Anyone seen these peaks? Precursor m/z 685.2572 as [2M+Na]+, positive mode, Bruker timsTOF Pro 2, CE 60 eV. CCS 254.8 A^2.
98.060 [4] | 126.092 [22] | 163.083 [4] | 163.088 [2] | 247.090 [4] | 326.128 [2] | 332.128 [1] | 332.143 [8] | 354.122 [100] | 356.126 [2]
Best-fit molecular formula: C17H18FN3O3. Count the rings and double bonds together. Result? 10. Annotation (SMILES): O=C(NCCCN1CCCC1=O)c1cc(-c2cccc(F)c2)no1.
